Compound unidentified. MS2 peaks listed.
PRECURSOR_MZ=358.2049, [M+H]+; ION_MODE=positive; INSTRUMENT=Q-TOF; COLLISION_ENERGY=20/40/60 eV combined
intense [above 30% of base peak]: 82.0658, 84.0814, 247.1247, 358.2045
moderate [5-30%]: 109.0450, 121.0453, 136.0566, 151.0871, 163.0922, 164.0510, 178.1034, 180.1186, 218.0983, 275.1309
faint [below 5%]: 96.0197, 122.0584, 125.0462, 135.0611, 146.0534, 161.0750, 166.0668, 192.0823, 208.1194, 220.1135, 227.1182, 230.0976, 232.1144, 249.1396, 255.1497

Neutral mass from [M+H]+: 358.2049 - 1.0073 = 357.1976 Da.
37 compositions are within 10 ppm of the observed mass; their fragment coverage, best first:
C19H24FN5O +3.2 ppm, 98%
C12H32N5O3PS +3.6 ppm, 83%
C14H27N7O2S +8.2 ppm, 83%
C11H26ClF2N9 +2.4 ppm, 78%
C22H23N5 +6.4 ppm, 78%
With C19H24FN5O, the peak at m/z 109.0450 becomes C7H6F+; with C14H27N7O2S it stays unassigned.
C19H24FN5O explains the most fragment signal, so it is taken as the formula (+3.2 ppm, 10 rings plus double bonds).
Key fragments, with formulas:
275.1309 C14H16FN4O+, loss of C5H9N
180.1186 C11H15FN+, loss of C8H10N4O
178.1034 C11H13FN+, loss of C8H12N4O
163.0922 C11H12F+, loss of C8H13N5O
121.0453 C8H6F+, loss of C11H19N5O
84.0814 C5H10N+, loss of C14H15FN4O; tetrahydropyridinium (piperidine type)
82.0658 C5H8N+, loss of C14H17FN4O
Q: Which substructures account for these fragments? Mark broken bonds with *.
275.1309 *n1cc(C(=O)N2CCC(C)C2c2cccc(F)c2)nn1
180.1186 *N1CCC(C)C1c1cccc(F)c1
178.1034 *N1CCC(C)C1c1cccc(F)c1
163.0922 *CCC(C)C(*)c1cccc(F)c1
Structure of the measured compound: 4-{4-[2-(3-fluorophenyl)-3-methylpyrrolidine-1-carbonyl]-1H-1,2,3-triazol-1-yl}piperidine, C19H24FN5O, CC1CCN(C(=O)c2cn(C3CCNCC3)nn2)C1c1cccc(F)c1.
